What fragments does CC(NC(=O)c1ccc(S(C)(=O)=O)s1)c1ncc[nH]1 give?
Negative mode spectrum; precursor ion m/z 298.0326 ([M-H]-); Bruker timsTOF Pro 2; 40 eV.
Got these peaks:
s (30-100%): [160.9739 [C5H5O2S2-]]
m (5-30%): [80.9800 [C4HS-] 78.9855 [CH3O2S-]]
w (0-5%): [202.0066 [C9H4N3OS-] 203.0151 93.0458 [C5H5N2-] 97.9830]
CCS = 167.2
